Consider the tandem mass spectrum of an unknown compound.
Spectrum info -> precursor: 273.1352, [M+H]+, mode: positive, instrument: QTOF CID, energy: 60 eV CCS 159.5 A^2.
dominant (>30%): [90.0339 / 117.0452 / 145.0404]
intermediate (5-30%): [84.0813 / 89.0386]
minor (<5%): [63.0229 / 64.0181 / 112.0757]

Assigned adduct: [M+H]+. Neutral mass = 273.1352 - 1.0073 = 272.1279 Da.
Against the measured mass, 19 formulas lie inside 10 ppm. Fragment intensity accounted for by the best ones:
C11H17FN4O3 -2.0 ppm, 84%
C14H16N4O2 +2.2 ppm, 100%
C12H21N2O3P -3.9 ppm, 52%
C9H17ClN8 +5.3 ppm, 84%
Highest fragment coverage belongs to C14H16N4O2, which deviates by +2.2 ppm and has RDBE 9.
Taking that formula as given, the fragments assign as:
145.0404 C8H5N2O+, loss of C6H12N2O
117.0452 C7H5N2+, loss of C7H12N2O2
112.0757 C6H10NO+, loss of C8H7N3O
90.0339 C6H4N+, loss of C8H13N3O2
84.0813 C5H10N+, loss of C9H7N3O2; tetrahydropyridinium (piperidine type)
Cleavage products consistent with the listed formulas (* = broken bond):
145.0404 *C(=O)c1n[nH]c2ccccc12
117.0452 *c1n[nH]c2ccccc12
84.0813 *C1CCCN(*)C1
The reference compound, NC(=O)C1CCCN(C(=O)c2n[nH]c3ccccc23)C1, has the formula C14H16N4O2.
